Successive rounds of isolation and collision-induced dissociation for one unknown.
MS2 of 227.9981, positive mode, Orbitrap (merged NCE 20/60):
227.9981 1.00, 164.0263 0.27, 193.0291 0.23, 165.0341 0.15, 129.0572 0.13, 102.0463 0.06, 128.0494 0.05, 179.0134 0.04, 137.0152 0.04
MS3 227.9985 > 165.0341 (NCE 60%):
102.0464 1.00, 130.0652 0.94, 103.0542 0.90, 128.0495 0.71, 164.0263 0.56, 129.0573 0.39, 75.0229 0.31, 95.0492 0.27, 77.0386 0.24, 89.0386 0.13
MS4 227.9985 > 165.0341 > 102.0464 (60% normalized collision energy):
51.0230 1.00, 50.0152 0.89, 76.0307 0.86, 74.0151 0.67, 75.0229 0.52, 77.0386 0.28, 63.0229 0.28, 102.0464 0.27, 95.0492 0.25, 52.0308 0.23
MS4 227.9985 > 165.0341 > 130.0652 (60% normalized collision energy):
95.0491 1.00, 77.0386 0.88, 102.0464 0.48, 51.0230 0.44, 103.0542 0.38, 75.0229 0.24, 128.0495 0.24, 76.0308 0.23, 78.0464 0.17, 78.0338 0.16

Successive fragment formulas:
C10H8Cl2NO+ -(CClO)-> C9H8ClN+ -(Cl)-> C9H8N+
adduct: [M+H]+
formula: C10H7Cl2NO
class: Haloquinolines
smiles: Cc1ccc2c(Cl)cc(Cl)c(O)c2n1
name: Chlorquinaldol
